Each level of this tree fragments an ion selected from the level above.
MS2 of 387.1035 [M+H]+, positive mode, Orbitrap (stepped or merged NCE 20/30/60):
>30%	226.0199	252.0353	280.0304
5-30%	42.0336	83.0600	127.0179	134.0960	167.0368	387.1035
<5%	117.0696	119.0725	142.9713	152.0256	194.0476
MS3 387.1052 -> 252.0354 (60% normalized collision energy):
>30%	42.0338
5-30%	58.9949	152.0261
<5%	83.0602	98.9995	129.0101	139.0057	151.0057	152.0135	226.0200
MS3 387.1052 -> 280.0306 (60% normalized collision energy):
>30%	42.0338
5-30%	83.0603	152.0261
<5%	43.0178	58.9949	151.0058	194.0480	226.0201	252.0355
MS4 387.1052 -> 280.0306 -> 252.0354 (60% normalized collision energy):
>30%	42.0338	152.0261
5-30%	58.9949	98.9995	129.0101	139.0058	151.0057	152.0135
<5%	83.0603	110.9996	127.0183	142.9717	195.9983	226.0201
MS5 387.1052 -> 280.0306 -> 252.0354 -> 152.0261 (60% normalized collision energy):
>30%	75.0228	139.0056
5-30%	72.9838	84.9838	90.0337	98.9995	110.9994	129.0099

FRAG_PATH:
C19H20ClN4OS+ -(C8H9NO)-> C11H11ClN3S+
C19H20ClN4OS+ -(C7H9N)-> C12H11ClN3OS+ -(CO)-> C11H11ClN3S+
formula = C19H19ClN4OS
smiles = Cc1ccc(NC(=O)C(C)Sc2nnc(C)n2-c2cccc(Cl)c2)cc1
